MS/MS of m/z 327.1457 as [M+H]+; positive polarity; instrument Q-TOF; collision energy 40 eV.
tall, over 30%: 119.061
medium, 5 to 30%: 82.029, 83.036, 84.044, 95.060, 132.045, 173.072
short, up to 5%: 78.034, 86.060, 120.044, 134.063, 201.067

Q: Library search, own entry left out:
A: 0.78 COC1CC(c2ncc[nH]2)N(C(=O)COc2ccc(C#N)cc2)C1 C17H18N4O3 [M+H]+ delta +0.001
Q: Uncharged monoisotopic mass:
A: 326.1379
Q: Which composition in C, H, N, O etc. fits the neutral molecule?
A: C17H18N4O3
Q: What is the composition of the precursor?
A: C17H19N4O3+
Q: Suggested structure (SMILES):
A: COC1CC(c2ncc[nH]2)N(C(=O)COc2ccccc2C#N)C1
